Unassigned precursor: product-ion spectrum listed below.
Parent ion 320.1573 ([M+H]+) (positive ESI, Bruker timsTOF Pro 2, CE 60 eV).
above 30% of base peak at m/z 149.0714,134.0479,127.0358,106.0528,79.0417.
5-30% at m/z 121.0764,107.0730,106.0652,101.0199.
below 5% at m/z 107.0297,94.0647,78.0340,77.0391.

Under [M+H]+, neutral M equals 320.1573 - 1.0073 = 319.1500 Da.
Tolerance 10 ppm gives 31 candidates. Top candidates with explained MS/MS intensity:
C12H25N5OS2 -0.1 ppm, 74%
C17H19F2N3O +1.3 ppm, 99%
C14H20F3N3O2 -2.3 ppm, 99%
C10H16F3N9 +6.1 ppm, 77%
C14H23F2N3OS -9.3 ppm, 99%
Coverage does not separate C17H19F2N3O from C14H20F3N3O2; the formula is C17H19F2N3O (+1.3 ppm, RDBE 9).
Main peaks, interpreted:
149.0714 C8H9N2O+, loss of C9H11F2N
134.0479 C7H6N2O+, loss of C10H14F2N
127.0358 C7H5F2+, loss of C10H15N3O
106.0528 C6H6N2+, loss of C11H14F2NO
79.0417 C5H5N+, loss of C12H15F2N2O
Formula C17H19F2N3O - structure CCN(Cc1c(F)cccc1F)C(=O)NC(C)c1ccncc1.
